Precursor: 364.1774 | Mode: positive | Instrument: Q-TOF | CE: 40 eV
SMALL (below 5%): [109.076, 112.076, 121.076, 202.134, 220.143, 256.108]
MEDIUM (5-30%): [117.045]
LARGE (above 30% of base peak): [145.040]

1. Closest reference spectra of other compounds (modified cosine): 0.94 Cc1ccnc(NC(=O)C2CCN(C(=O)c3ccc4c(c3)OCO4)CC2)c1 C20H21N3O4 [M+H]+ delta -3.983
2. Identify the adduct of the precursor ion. [M+H]+
3. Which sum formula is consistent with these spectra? C20H21N5O2
4. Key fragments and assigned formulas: 145.040 C8H5N2O+, 117.045 C7H5N2+, 109.076 C6H9N2+
5. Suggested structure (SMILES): Cc1ccc(NC(=O)C2CCCN(C(=O)c3ccc4[nH]cnc4c3)C2)nc1
